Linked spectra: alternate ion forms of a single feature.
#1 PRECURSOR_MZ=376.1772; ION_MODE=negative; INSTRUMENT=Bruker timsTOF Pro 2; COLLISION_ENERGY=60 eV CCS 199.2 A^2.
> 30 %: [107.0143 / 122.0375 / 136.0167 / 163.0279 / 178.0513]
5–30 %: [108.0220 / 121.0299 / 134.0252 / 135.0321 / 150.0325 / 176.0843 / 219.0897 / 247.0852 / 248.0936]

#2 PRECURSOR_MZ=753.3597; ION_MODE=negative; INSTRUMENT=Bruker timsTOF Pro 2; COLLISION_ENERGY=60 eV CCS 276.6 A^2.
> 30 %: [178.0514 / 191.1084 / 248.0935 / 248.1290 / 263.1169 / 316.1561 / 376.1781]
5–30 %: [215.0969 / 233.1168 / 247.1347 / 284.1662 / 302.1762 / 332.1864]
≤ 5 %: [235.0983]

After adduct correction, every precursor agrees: 377.1845 from 376.1772 as [M-H]-; 377.1835 from 753.3597 as [2M-H]-.
Which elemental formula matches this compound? C20H27NO6. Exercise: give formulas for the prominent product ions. from the [2M-H]- precursor, 376.1781 C20H26NO6-, 248.1290 C14H18NO3-, 248.0935 C13H14NO4-, 191.1084 C12H15O2-, 178.0514 C9H8NO3-. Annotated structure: COc1cc(C(=O)N(CC(=O)O)C2CCOCC2)ccc1OC1CCCC1.
